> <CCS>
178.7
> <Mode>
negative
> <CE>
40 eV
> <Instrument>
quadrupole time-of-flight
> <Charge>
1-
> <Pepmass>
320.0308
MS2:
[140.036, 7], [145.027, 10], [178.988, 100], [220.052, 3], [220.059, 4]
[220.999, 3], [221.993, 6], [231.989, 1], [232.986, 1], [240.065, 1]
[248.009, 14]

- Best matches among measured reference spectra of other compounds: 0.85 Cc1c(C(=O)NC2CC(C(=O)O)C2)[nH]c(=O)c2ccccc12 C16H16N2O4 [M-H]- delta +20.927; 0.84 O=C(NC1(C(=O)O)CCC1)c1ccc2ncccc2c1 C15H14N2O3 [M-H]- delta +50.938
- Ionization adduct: [M-H]-
- what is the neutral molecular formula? C13H11ClF3NO3
- Peak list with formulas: 248.009 C10H6ClF3NO-, 221.993 C8H4ClF3NO-, 178.988 C7H3ClF3-, 145.027 C7H4F3-, 140.036 C6H6NO3-
- Sum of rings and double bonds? 7
- Tentative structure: c1(Cl)cc(C(=O)NC2CC(C(=O)O)C2)cc(C(F)(F)F)c1
- What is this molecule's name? (1s,3s)-3-[3-chloro-5-(trifluoromethyl)benzamido]cyclobutane-1-carboxylic acid
